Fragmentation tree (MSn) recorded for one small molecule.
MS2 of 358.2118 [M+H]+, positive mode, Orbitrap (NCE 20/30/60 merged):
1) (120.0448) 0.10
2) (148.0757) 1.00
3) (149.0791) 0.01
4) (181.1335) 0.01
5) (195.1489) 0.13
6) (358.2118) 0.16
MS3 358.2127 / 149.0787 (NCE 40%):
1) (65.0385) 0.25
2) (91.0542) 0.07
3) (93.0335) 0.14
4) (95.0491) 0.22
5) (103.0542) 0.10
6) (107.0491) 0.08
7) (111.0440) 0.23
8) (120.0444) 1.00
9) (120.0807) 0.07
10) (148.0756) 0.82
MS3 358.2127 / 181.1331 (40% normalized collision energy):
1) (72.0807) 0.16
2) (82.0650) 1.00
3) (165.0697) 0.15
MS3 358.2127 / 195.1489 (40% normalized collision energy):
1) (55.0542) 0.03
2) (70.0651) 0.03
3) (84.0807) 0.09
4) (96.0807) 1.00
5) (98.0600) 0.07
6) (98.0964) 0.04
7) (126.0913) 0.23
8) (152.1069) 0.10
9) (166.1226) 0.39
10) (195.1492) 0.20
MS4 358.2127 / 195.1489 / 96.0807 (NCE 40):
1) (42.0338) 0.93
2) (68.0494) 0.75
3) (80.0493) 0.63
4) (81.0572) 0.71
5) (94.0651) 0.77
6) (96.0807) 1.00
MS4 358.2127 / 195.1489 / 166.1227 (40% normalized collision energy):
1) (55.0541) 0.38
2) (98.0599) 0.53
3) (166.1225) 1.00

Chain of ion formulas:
C20H28N3O3+, minus C10H11NO2 gives C10H17N2O+
C20H28N3O3+, minus C9H9NO2 gives C11H19N2O+, minus C5H9NO gives C6H10N+
C20H28N3O3+, minus C9H9NO2 gives C11H19N2O+, minus CH3N gives C10H16NO+
1. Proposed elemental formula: C20H27N3O3
2. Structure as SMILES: O=C(CN1CCOc2ccccc21)N1CCC(C(=O)N2CCCC2)CC1
